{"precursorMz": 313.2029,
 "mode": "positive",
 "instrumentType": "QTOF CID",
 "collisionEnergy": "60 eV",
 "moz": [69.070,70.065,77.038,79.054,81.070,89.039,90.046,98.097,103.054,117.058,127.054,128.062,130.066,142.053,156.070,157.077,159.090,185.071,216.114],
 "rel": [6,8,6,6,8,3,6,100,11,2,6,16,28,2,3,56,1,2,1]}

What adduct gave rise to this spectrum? [M+H]+. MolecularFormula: C18H24N4O. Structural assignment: CN(C(=O)Cc1ccc(-n2cccn2)cc1)C1CCCNCC1.
